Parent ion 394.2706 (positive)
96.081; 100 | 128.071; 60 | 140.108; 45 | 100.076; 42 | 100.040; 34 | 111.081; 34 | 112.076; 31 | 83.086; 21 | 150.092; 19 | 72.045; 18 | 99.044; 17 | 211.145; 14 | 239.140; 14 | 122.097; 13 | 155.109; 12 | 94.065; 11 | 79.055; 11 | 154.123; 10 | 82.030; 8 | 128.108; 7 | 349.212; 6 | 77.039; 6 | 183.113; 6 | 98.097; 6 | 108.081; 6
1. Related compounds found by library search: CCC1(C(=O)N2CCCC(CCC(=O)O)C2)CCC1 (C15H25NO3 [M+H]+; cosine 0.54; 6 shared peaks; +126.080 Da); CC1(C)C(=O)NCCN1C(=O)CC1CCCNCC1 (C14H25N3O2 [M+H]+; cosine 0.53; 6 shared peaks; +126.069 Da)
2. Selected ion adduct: [M+H]+
3. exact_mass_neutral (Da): 393.2628
4. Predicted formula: C21H35N3O4
5. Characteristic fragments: 100.076 = methylene-morpholinium
6. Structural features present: amide; piperidine; morpholine
7. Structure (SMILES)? CCCC1CC1C(=O)N1CCOC2(CCN(C(=O)CCC(=O)NCC)CC2)C1
8. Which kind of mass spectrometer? Bruker timsTOF Pro 2
9. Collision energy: 60 eV
10. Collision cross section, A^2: 203.7
